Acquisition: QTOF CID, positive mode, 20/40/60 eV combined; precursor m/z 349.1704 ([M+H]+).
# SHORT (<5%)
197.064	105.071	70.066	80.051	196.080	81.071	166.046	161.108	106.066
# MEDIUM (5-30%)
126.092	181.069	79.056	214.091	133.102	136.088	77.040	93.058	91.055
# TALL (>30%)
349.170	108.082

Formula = C17H24N4O2S
Groups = sulfonamide, benzene ring
Smiles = CC(C)(C)c1ccc(S(=O)(=O)NCc2cn(C3CCC3)nn2)cc1
Name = 4-tert-butyl-N-[(1-cyclobutyl-1H-1,2,3-triazol-4-yl)methyl]benzene-1-sulfonamide
